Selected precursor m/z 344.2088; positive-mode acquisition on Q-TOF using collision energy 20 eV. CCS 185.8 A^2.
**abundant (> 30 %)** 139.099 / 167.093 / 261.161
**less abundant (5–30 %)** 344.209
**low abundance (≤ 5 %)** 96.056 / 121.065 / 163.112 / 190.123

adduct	[M+H]+
formula	C18H25N5O2
rdbe	9
smiles	COc1ccc(C2CCCN2C(=O)CN(C)Cc2nncn2C)cc1
